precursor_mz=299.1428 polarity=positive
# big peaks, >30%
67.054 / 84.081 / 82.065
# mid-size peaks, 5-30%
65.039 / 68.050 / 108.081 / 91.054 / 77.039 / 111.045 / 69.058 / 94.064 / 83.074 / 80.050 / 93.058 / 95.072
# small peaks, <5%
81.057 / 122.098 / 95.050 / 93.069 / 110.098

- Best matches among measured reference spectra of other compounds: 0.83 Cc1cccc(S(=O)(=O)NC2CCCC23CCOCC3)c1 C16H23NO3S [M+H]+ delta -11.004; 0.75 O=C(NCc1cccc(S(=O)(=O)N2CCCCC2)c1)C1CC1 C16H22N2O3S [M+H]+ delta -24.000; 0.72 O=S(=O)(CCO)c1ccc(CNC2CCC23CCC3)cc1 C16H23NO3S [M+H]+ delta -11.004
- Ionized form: [M+H]+
- Which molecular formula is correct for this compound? C14H22N2O3S
- Determine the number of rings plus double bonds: 5
- Present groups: secondary amine, sulfonamide, piperidine, pyrrolidine, furan
- Annotated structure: Cc1cc(S(=O)(=O)N(C)C2CC3CCC(C2)N3)c(C)o1
- Known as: N-{8-azabicyclo[3.2.1]octan-3-yl}-N,2,5-trimethylfuran-3-sulfonamide
- MS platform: Bruker timsTOF Pro 2
- Which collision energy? 60 eV
- CCS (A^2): 172.7
